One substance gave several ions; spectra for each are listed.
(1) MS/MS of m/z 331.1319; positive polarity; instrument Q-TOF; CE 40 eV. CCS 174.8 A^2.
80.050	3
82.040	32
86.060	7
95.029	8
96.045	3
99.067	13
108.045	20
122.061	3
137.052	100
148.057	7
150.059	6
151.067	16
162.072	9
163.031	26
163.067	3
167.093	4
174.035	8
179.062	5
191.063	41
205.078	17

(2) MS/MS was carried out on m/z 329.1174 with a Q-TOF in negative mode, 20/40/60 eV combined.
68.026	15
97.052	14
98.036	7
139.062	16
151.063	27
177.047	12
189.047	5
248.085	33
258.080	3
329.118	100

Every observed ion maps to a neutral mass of 330.1246 from 331.1319 as [M+H]+, 330.1247 from 329.1174 as [M-H]-.
Question: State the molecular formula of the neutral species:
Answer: C15H15FN6O2
Question: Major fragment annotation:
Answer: from the [M+H]+ precursor, 205.078 C11H10FN2O+; 191.063 C10H8FN2O+; 163.031 C8H4FN2O+; 137.052 C7H6FN2+; 82.040 C3H4N3+
Question: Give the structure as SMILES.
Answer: O=C(CCCc1nc(-c2ccc(F)cc2)no1)NCc1c[nH]nn1
